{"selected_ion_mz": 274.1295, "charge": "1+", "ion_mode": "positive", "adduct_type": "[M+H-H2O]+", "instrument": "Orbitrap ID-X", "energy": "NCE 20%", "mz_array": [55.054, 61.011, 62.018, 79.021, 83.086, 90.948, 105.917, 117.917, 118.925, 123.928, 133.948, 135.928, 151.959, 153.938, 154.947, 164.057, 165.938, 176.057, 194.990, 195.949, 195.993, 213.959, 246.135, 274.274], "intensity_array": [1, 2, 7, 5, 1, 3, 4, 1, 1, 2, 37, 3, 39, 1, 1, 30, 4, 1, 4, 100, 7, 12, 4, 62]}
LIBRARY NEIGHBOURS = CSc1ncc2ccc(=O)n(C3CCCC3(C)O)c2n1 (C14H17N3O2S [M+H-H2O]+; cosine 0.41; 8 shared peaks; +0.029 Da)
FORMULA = C13H17N5O3
